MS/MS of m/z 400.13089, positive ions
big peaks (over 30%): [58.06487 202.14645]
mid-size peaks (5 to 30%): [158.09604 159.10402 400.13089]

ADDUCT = [M+H]+
NEUTRAL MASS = 399.1228
CANDIDATE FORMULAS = C12H20ClF2N7O4 (+0.7 ppm), C18H20F3N3O2S (+2.0 ppm), C15H22ClN7O2S (-2.0 ppm); 74 CHNOPSFCl formulas within 5 ppm
FORMULA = C18H20F3N3O2S
PRECURSOR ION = C18H21F3N3O2S+
FRAGMENTS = 202.14645 C13H18N2+; 159.10402 C11H13N+; 158.09604 C11H12N+; 58.06487 C3H8N+
SMILES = Cc1ccc2c(c1)C1CN(C)CCC1N2S(=O)(=O)c1c[nH]c(C(F)(F)F)c1
INSTRUMENT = Orbitrap ID-X
COLLISION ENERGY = NCE 30
